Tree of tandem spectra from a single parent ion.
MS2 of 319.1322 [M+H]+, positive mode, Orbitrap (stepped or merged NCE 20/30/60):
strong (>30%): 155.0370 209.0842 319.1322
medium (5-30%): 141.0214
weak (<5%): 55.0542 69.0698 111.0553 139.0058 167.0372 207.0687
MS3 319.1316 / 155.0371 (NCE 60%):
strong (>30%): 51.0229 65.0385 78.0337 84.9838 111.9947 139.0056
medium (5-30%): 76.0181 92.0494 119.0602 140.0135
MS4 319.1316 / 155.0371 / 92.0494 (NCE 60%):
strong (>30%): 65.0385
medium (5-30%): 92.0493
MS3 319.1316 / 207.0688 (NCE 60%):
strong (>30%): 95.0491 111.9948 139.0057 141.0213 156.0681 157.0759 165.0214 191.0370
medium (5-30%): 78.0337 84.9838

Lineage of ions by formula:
C16H20ClN4O+, minus C9H12N2O gives C7H8ClN2+, minus CH2ClN gives C6H6N+
C16H20ClN4O+, minus C5H8N2O gives C11H12ClN2+
1. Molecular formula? C16H19ClN4O
2. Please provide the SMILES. c1(Cl)cnccc1N1CCCC(COc2ncc(C)cn2)C1
